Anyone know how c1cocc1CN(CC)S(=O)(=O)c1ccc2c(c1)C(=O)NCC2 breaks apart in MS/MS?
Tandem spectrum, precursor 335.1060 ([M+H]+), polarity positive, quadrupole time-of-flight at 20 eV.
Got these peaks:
267.081 999
210.022 385
146.061 128
335.107 50
CCS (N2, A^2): 193.1
